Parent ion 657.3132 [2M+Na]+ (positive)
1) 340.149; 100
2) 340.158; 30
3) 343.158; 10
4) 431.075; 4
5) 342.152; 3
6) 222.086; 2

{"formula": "C18H23NO4", "fragments": "340.149 C18H23NNaO4+", "groups": "carboxylic acid; amide; methoxy; benzene ring; pyrrolidine", "smiles": "COc1ccc2c(c1)CCCC2CC(=O)N1CCC(C(=O)O)C1", "instrument": "Bruker timsTOF Pro 2", "collision_energy": "20 eV", "ccs": "233.9"}
